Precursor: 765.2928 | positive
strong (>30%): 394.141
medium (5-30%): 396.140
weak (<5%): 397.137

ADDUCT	[2M+Na]+
FORMULA	C16H25N3O5S
INSTRUMENT	Bruker timsTOF Pro 2
COLLISION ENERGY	40 eV
CCS	251.3
